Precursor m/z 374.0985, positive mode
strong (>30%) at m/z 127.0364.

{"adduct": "[M+H]+", "neutral_mass": "373.0908", "candidate_formulas": "C11H20ClF4NO6 (-0.8 ppm), C15H17F2N3O4S (+1.2 ppm), C15H17F6NOS (-6.1 ppm); 127 CHNOPSFCl formulas within 10 ppm", "formula": "C15H17F2N3O4S", "smiles": "C1(CNS(=O)(=O)Cc2ccc(F)cc2F)CCC(c2nc(C)no2)O1", "name": "1-(2,4-difluorophenyl)-N-{[(2R,5S)-5-(3-methyl-1,2,4-oxadiazol-5-yl)oxolan-2-yl]methyl}methanesulfonamide", "instrument": "Bruker timsTOF Pro 2", "collision_energy": "40 eV", "ccs": "176.2"}
